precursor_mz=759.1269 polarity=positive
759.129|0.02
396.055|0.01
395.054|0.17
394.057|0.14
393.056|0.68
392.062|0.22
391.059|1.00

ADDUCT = [2M+Na]+
FORMULA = C17H18Cl2N2O3
INSTRUMENT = Bruker timsTOF Pro 2
COLLISION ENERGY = 20 eV
CCS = 266.9
